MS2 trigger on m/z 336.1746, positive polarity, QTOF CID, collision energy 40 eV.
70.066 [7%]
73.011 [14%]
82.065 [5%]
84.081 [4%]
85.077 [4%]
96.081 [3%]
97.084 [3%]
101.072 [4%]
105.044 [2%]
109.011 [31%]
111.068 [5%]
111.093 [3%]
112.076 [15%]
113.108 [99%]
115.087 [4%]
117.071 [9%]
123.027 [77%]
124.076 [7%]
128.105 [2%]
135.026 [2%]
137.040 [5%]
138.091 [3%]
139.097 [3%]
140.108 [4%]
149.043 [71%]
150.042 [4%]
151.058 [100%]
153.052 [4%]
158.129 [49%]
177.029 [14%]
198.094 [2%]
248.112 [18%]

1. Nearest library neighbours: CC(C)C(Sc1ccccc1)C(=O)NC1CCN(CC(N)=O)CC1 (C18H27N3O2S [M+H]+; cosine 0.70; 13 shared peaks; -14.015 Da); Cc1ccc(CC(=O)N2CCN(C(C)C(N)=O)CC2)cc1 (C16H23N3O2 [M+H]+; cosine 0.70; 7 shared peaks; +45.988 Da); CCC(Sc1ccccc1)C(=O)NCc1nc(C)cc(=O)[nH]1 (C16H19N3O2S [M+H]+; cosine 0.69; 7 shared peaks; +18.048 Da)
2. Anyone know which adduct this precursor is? [M+H]+
3. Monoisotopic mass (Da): 335.1667
4. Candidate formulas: C25H21N (-0.2 ppm), C11H24F3N3O5 (+1.5 ppm), C17H25N3O2S (+1.7 ppm), C19H23F2NO2 (-7.0 ppm), C8H24F2N7O3P (+8.0 ppm); 36 CHNOPSFCl formulas within 10 ppm
5. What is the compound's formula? C17H25N3O2S
6. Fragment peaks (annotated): 151.058 C9H11S+; 123.027 C7H7S+; 113.108 C6H13N2+
7. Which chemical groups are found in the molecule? amide; tertiary amine; thioether; benzene ring
8. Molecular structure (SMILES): CCC(Sc1ccccc1)C(=O)N1CCCN(CC(N)=O)CC1
